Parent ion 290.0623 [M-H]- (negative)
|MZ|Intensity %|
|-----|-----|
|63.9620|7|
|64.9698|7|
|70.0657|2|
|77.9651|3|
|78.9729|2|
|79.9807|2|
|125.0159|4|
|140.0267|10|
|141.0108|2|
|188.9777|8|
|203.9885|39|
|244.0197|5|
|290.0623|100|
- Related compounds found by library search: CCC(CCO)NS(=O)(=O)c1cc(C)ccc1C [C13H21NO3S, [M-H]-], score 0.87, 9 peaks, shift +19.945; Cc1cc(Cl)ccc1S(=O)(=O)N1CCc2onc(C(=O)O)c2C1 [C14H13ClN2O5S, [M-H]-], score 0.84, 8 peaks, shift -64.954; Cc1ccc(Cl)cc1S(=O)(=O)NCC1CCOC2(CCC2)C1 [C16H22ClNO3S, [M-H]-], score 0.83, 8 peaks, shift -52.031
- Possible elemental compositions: C12H18ClNO3S (-0.1 ppm), C10H11F6NO2 (+0.6 ppm), C7H19Cl2N5OS (+2.9 ppm), C8H16F3N3OS2 (+3.0 ppm); 27 CHNOPSFCl formulas within 5 ppm
- What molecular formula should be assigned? C12H18ClNO3S
- Assigned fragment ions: 203.9885 C7H7ClNO2S-, 188.9777 C7H6ClO2S-, 63.9620 O2S-
- Please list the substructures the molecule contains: alcohol; sulfonamide; benzene ring; aryl chloride
- Please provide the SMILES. CCC(CCO)NS(=O)(=O)c1cccc(Cl)c1C
- Instrument: Orbitrap ID-X
- Which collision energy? merged NCE 20/45/60
